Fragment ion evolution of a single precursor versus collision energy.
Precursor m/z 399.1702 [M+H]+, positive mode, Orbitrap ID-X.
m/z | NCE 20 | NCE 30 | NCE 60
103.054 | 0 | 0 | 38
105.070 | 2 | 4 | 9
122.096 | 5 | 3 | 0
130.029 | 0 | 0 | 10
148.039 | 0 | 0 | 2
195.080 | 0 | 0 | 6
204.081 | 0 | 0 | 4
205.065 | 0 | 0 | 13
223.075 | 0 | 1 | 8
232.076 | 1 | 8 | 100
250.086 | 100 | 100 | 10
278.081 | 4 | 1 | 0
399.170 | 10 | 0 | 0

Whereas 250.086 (C16H12NO2+) is the most intense fragment under gentle conditions, 232.076 (C16H10NO+) prevails under harsh ones.
1. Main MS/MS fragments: 250.086 C16H12NO2+; 232.076 C16H10NO+; 205.065 C15H9O+; 103.054 C8H7+
2. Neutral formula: C25H22N2O3
3. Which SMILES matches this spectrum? O=C(NCCc1ccccc1)C(Cc1ccccc1)N1C(=O)c2ccccc2C1=O
